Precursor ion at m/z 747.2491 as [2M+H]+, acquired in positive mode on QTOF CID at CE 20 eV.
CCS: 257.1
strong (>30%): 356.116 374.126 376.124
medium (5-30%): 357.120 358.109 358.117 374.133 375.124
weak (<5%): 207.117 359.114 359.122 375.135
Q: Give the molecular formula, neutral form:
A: C19H20ClN3O3
Q: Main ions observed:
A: 374.126 C19H21ClN3O3+, 356.116 C19H19ClN3O2+
Q: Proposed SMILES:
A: O=C(CNC(=O)NCc1ccc(Cl)cc1)NC1c2ccccc2CC1O
Q: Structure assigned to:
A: 2-({[(4-chlorophenyl)methyl]carbamoyl}amino)-N-(2-hydroxy-2,3-dihydro-1H-inden-1-yl)acetamide
